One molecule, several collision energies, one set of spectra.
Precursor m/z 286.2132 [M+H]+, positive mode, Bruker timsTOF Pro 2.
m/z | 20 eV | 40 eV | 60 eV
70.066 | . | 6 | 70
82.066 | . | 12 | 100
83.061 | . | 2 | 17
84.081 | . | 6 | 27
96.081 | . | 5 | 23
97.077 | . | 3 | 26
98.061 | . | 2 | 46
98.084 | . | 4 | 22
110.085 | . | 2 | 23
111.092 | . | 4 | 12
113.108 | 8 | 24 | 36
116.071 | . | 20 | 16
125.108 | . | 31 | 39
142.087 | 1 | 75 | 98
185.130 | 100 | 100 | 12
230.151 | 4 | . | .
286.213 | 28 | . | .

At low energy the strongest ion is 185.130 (C9H17N2O2+), but at high energy 82.066 (C5H8N+) outgrows it.
FRAGMENTS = 185.130 C9H17N2O2+; 142.087 C7H12NO2+; 125.108 C7H13N2+; 116.071 C5H10NO2+; 113.108 C6H13N2+; 111.092 C6H11N2+; 110.085 C6H10N2+; 98.084 C5H10N2+
FORMULA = C14H27N3O3
SMILES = COCC(=O)N1CCN(C(C)C(=O)NC(C)(C)C)CC1
